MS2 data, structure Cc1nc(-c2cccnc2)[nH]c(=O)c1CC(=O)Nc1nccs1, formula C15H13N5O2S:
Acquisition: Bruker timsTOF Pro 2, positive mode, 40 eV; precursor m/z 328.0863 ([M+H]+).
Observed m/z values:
s [>30%]: 200.0825 [C11H10N3O+] | m [5-30%]: 228.0761 [C12H10N3O2+]	158.0840	105.0455 [C6H5N2+]	101.0172 [C3H5N2S+]	96.0447
Ion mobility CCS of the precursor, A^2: 177.2
